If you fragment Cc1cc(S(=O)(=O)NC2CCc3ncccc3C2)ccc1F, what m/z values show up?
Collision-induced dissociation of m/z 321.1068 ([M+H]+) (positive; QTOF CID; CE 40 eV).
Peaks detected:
- > 30 %: 132.081
- 5–30 %: 117.058	119.062	120.082	121.089	130.066	147.092	148.100	321.107
- ≤ 5 %: 109.046	115.055
